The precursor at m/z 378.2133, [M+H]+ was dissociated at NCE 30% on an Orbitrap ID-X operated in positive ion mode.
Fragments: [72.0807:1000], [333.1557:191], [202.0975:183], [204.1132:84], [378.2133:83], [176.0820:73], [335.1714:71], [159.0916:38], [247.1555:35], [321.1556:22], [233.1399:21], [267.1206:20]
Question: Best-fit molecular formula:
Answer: C18H27N5O4
Question: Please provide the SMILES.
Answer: COC(=O)C1CN(C(=O)NCc2ccnc(N3CCN(C)CC3)c2)CCO1
